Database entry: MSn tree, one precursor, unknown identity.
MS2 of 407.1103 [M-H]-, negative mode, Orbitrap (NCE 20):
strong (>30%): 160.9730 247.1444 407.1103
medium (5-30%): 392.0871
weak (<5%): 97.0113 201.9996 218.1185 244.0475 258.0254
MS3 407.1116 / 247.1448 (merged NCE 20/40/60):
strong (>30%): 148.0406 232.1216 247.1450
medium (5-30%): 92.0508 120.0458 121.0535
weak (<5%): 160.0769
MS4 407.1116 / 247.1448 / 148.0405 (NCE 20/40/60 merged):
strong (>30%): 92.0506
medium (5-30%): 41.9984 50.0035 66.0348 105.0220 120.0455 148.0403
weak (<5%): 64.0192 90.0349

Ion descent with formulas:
C19H23N2O4S2-, minus C5H4O2S2 gives C14H19N2O2-, minus C6H13N gives C8H6NO2-
1. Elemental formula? C19H24N2O4S2
2. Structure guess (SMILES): COc1ccc(NC(=O)C2CCCN(S(=O)(=O)c3ccc(C)s3)C2)cc1C
